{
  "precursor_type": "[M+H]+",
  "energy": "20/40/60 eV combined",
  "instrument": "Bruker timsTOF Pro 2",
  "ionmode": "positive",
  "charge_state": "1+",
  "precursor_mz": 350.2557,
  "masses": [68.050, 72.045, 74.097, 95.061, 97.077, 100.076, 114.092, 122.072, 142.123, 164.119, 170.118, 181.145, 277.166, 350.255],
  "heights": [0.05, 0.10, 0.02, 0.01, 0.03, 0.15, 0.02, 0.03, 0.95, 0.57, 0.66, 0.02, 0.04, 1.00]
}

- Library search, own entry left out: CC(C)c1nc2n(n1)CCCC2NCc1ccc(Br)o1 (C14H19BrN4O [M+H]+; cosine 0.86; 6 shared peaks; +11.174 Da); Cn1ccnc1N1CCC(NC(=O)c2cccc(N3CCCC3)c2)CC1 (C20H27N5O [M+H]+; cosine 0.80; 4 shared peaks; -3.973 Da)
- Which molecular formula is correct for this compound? C18H31N5O2
- Write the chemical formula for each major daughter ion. 170.118 C9H16NO2+, 164.119 C9H14N3+, 142.123 C8H16NO+
- In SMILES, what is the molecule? O=C(CCCC(=O)NC1CCCn2nc(C(C)C)nc21)N(CC)CC
